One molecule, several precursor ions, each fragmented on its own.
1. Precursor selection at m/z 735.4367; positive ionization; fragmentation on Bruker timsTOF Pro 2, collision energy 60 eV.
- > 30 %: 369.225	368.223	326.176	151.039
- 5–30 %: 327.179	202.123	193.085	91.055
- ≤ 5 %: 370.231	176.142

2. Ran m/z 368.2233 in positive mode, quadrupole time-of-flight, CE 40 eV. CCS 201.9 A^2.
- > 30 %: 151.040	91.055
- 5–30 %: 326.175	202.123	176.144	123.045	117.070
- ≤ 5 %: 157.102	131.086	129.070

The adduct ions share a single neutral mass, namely 367.2147 from 735.4367 as [2M+H]+; 367.2160 from 368.2233 as [M+H]+.
1. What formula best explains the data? C23H29NO3
2. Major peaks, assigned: from the [2M+H]+ precursor, 368.223 C23H30NO3+, 326.176 C20H24NO3+, 202.123 C13H16NO+, 193.085 C11H13O3+, 151.039 C8H7O3+
3. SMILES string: COc1cc(C(=O)N2CCC(Cc3ccccc3)CC2)ccc1OC(C)C
